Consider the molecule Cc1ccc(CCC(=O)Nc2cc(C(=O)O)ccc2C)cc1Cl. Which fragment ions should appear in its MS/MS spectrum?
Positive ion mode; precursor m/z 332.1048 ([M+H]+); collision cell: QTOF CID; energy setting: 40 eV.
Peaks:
93.0580   16
106.0659   13
108.0815   30
115.0550   7
117.0703   13
134.0608   12
139.0316   100
153.0473   46
208.1128   8
209.1200   10
215.0632   6
314.0950   14
